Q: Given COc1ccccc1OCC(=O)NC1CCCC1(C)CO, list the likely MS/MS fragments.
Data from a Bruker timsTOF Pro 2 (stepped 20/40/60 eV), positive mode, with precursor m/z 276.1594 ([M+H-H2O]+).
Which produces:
95.085:450[C7H11+] 112.112:204[C7H14N+] 121.029:367[C7H5O2+] 122.037:999[C7H6O2+] 124.112:160[C8H14N+] 137.060:785[C8H9O2+] 182.081:516[C9H12NO3+] 276.159:302[C16H22NO3+]
Ion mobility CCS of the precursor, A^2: 160.5
